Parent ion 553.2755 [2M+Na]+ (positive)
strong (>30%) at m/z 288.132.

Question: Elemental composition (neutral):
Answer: C13H19N3O3
Question: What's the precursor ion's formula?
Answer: C26H38N6NaO6+
Question: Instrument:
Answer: Bruker timsTOF Pro 2
Question: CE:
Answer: stepped 20/40/60 eV
Question: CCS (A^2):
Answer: 229.9
